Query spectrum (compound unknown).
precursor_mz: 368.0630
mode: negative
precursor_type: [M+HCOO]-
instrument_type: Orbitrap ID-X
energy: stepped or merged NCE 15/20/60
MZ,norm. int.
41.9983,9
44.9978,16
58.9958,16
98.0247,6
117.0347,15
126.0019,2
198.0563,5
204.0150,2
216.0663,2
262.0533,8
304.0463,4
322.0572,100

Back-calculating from [M+HCOO]-, 368.0630 - 44.9982 yields a neutral mass of 323.0648 Da.
Considering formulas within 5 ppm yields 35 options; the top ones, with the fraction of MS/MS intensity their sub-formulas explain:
C15H17NO3S2 -0.6 ppm, 100%
C10H18ClN5OS2 +2.1 ppm, 100%
C9H18N5O2PS2 +2.6 ppm, 100%
Fragment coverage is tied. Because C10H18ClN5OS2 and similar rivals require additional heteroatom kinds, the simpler C15H17NO3S2 is chosen (-0.6 ppm; RDBE 8).
Key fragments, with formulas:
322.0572 C15H16NO3S2-, loss of formic acid from the adduct (CH2O2)
304.0463 C15H14NO2S2-, loss of CH4O3
262.0533 C13H12NO3S-, loss of C3H6O2S
198.0563 C12H8NO2-, loss of C4H10O3S2
117.0347 C8H5O-, loss of C8H13NO4S2
98.0247 C4H4NO2-, loss of C12H14O3S2
58.9958 C2H3S-, loss of C14H15NO5S
41.9983 CNO-, loss of C15H18O4S2; cyanate
Our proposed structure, O=C(NCC1(O)CSCCSC1)c1cc2ccccc2o1, matches the formula C15H17NO3S2.
